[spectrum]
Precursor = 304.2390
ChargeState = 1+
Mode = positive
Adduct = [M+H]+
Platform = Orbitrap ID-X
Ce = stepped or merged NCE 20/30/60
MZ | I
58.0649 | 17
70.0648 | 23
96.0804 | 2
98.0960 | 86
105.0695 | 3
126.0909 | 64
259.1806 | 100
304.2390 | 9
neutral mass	303.2311
formula	C18H29N3O
smiles	Cc1ccc(C(CNC(=O)C2CCCN(C)C2)N(C)C)cc1
